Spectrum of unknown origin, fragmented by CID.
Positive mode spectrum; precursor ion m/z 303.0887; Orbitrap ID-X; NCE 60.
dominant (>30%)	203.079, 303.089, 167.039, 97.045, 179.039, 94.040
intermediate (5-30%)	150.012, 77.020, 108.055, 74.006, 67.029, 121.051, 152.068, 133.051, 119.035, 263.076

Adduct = [M+H]+
Formula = C12H13F3N4S
Smiles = CSc1ncc(C#N)c(N2CCC(C(F)(F)F)CC2)n1
